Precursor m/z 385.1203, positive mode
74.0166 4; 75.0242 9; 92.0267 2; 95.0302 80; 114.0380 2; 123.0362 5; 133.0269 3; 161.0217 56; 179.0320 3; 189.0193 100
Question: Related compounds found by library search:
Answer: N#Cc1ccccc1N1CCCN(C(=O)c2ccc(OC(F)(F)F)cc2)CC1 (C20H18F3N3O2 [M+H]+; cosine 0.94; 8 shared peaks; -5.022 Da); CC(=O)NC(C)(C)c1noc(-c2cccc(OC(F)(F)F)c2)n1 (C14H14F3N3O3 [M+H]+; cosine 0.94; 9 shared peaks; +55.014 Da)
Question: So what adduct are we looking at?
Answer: [M+H]+
Question: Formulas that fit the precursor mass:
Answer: C18H19F3N2O2S (+2.8 ppm), C12H21FN4O7S (+4.0 ppm), C14H26FN2O3PS2 (+6.2 ppm); 159 CHNOPSFCl formulas within 10 ppm
Question: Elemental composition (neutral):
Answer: C18H19F3N2O2S
Question: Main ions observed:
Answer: 161.0217 C7H4F3O+
Question: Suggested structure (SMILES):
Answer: O(c1cccc(C(=O)N2CCC(c3nc(C)c(C)s3)CC2)c1)C(F)(F)F
Question: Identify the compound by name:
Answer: 4-(4,5-dimethyl-1,3-thiazol-2-yl)-1-[3-(trifluoromethoxy)benzoyl]piperidine
Question: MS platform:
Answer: Bruker timsTOF Pro 2
Question: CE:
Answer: 60 eV
Question: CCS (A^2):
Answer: 181.8
